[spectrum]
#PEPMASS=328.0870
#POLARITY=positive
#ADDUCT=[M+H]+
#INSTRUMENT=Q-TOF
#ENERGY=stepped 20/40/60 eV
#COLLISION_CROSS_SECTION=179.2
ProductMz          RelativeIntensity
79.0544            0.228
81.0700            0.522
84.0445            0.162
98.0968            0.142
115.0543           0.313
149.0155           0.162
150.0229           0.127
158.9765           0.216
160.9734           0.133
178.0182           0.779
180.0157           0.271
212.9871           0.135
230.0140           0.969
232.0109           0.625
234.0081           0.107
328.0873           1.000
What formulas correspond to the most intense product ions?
230.0140 C10H10Cl2NO+; 115.0543 C9H7+; 81.0700 C6H9+
Can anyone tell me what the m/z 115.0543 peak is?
C9H7+
Going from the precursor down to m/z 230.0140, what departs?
C6H10O
Formula:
C16H19Cl2NO2
Suggested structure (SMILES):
O=C(NC1CCC(O)CC1)C1CC1c1ccc(Cl)cc1Cl
